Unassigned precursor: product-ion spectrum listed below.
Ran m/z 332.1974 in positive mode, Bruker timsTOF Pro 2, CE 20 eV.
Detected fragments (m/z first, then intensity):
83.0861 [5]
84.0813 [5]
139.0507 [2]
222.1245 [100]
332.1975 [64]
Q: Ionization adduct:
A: [M+H]+
Q: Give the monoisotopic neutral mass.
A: 331.1896
Q: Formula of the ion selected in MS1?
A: C18H26N3O3+
Q: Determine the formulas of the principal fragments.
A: 222.1245 C11H16N3O2+; 84.0813 C5H10N+; 83.0861 C6H11+
Q: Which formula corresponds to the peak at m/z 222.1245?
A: C11H16N3O2+
Q: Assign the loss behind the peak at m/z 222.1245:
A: C7H10O
Q: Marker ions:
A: 84.0813 = tetrahydropyridinium (piperidine type)
Q: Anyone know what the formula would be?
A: C18H25N3O3
Q: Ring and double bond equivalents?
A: 8
Q: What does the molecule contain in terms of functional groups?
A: amide; pyridine; piperidine
Q: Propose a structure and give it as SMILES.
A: O=C(NC1CCN(C(=O)C2CCCCC2)CC1)c1cccnc1O
